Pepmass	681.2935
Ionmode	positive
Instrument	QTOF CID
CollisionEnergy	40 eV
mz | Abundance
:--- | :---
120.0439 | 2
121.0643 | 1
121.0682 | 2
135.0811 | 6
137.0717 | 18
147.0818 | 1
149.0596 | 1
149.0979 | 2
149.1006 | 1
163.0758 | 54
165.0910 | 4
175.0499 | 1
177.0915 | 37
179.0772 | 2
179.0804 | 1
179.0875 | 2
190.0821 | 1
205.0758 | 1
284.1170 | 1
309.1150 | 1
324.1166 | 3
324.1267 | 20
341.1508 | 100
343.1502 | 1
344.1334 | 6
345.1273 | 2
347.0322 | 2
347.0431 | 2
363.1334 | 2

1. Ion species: [2M+H]+
2. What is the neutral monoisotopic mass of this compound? 340.1423
3. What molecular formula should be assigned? C19H20N2O4
4. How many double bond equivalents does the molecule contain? 11
5. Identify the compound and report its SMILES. C=CCc1cc(OC)ccc1OCC(=O)Nc1ccc(C(N)=O)cc1
6. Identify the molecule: 4-{2-[4-methoxy-2-(prop-2-en-1-yl)phenoxy]acetamido}benzamide
